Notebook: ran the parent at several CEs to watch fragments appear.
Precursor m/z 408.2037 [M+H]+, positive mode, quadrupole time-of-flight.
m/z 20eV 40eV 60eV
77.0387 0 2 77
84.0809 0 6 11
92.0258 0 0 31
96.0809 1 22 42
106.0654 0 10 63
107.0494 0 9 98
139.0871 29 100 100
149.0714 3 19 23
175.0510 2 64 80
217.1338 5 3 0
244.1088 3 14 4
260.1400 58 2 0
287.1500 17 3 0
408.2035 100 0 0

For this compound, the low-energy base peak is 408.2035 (C22H26N5O3+) and the high-energy base peak is 139.0871 (C7H11N2O+).
fragments: 287.1500 C15H19N4O2+; 260.1400 C14H18N3O2+; 244.1088 C13H14N3O2+; 175.0510 C9H7N2O2+; 149.0714 C8H9N2O+; 139.0871 C7H11N2O+; 107.0494 C7H7O+; 106.0654 C7H8N+
formula: C22H25N5O3
smiles: c1cc(OC)cc(-c2noc(NC3CCN(CC(=O)Nc4ccccc4)CC3)n2)c1
